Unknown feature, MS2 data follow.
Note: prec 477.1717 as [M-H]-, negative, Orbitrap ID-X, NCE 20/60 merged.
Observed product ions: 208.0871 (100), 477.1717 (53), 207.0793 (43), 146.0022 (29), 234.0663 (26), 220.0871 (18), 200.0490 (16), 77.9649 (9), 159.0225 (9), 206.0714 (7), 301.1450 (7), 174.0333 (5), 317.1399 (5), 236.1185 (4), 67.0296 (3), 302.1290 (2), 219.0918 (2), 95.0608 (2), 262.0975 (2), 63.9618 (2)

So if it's [M-H]-, the molecule itself is 477.1717 + 1.0073 = 478.1790 Da.
Formula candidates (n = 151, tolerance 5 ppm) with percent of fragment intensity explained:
C16H28ClFN10O2S 0.0 ppm, 100%
C15H28FN10O3PS +0.3 ppm, 100%
C13H31FN8O6S2 -0.5 ppm, 100%
C24H26N6O3S +0.6 ppm, 100%
Tied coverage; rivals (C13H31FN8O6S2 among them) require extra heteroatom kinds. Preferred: C24H26N6O3S, +0.6 ppm, RDBE 15.
Fragment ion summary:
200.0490 C7H10N3O2S-, loss of C17H15N3O
77.9649 NO2S-, loss of C24H25N5O
Identified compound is N-[4-(1H-1,3-BENZODIAZOL-2-YL)PHENYL]-1-[(1-ETHYL-1H-IMIDAZOL-4-YL)SULFONYL]PIPERIDINE-3-CARBOXAMIDE; C24H26N6O3S; CCn1cnc(S(=O)(=O)N2CCCC(C(=O)Nc3ccc(-c4nc5ccccc5[nH]4)cc3)C2)c1
